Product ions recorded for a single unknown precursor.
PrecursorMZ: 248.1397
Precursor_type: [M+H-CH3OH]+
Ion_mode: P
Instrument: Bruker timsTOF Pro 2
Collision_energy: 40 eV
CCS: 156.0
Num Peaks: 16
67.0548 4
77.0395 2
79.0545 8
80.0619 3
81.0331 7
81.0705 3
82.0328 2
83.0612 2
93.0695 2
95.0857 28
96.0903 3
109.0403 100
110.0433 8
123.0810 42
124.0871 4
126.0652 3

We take [M+H-CH3OH]+, so the intact neutral weighs 248.1397 + 31.0189 = 279.1586 Da.
Formula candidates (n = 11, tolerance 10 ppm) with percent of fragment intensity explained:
C14H21N3O3 +1.2 ppm, 94%
C11H22FN3O4 -2.9 ppm, 94%
C9H22ClN7O +4.3 ppm, 93%
C12H26NO4P -4.7 ppm, 91%
C8H22N7O2P +4.9 ppm, 94%
Coverage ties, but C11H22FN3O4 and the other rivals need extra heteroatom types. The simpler C14H21N3O3 is right (+1.2 ppm; RDBE 6).
Interpretation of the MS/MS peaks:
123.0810 C8H11O+, loss of C5H7N3O
109.0403 C5H5N2O+, loss of C8H13NO
95.0857 C7H11+, loss of C6H7N3O2
81.0331 C5H5O+, loss of C8H13N3O
79.0545 C6H7+, loss of C7H11N3O2
For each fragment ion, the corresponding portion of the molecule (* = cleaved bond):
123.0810 *C(=O)CC1(*)CCCCC1
109.0403 *C(=O)c1cnn(C)c1
95.0857 *CC1(*)CCCCC1
79.0545 *C1(*)CCCCC1
Assigned: methyl 2-[1-(1-methyl-1H-pyrazole-4-amido)cyclohexyl]acetate / C14H21N3O3 / COC(=O)CC1(NC(=O)c2cnn(C)c2)CCCCC1
